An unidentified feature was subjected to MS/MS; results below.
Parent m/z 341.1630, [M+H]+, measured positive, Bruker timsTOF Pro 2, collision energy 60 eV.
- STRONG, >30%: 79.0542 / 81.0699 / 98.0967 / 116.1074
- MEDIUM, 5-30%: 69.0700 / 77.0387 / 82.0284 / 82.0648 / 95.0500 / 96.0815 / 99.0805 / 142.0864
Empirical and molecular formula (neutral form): C17H25ClN2O3
Top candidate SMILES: CCC(CNC(=O)N1CCC(CO)CC1)Oc1ccccc1Cl
